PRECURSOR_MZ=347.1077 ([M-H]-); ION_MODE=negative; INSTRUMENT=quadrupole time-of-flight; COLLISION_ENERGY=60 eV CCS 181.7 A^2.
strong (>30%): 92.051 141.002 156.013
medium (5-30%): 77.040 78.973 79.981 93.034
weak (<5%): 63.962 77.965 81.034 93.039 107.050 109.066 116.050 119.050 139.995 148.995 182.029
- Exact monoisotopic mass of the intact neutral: 348.1144
- Assign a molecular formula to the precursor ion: C17H19N2O4S-
- Dominant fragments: 156.013 C6H6NO2S-, 141.002 C6H5O2S-, 107.050 C7H7O-, 93.034 C6H5O-, 92.051 C6H6N-, 79.981 H2NO2S-, 78.973 HNO2S-, 77.040 C6H5-
- Formula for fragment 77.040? C6H5-
- Seeing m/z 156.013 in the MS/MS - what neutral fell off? C11H13NO2
- Which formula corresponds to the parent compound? C17H20N2O4S
- How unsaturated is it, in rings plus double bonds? 9
- Substructures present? amide, sulfonamide, benzene ring, furan
- Connectivity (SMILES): CC(NS(=O)(=O)c1ccccc1)C(=O)NC1CCCc2occc21
